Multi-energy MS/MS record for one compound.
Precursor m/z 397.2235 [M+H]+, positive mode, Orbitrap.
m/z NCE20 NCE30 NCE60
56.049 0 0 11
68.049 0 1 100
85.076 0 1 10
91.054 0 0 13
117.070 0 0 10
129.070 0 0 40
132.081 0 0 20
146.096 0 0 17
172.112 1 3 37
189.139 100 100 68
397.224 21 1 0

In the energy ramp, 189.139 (C12H17N2+) starts as the base peak and 68.049 (C4H6N+) ends as it.
1. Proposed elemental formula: C22H28N4O3
2. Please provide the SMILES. CC(C(=O)N1CCN(C(=O)c2ccco2)CC1)N1CC(N)C(c2ccccc2)C1
